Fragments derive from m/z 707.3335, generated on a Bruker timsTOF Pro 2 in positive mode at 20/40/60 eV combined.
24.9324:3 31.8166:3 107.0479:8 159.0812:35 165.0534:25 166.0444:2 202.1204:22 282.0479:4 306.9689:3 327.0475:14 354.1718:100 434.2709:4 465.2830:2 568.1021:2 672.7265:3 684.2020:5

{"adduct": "[2M+H]+", "formula": "C21H23NO4", "precursor_ion": "C42H47N2O8+", "fragments": "354.1718 C21H24NO4+, 165.0534 C9H9O3+, 159.0812 C11H11O+, 107.0479 C7H7O+", "diagnostic_ions": "107.0479 = hydroxybenzyl", "rdbe": "11", "name": "rac-2-[4-({N-methyl-1-[(1R,2R)-2-(2-methylphenyl)cyclopropyl]formamido}methyl)phenoxy]acetic acid", "smiles": "Cc1ccccc1C1CC1C(=O)N(C)Cc1ccc(OCC(=O)O)cc1"}
